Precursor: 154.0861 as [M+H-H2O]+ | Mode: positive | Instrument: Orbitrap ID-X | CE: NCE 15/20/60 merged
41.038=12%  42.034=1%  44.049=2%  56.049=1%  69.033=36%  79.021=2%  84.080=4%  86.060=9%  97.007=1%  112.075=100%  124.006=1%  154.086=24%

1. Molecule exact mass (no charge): 171.0895
2. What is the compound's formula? C8H13NO3
3. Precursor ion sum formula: C8H12NO2+
4. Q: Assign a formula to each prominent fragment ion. 112.075 C6H10NO+; 69.033 C4H5O+; 41.038 C3H5+
5. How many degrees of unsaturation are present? 3
6. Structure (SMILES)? CC(CC(=O)O)N1CCCC1=O
